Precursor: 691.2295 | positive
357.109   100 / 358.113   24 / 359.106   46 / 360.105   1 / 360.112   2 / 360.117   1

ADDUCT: [2M+Na]+
FORMULA: C16H19ClN4O2
INSTRUMENT: Bruker timsTOF Pro 2
COLLISION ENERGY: stepped 20/40/60 eV
CCS: 250.7
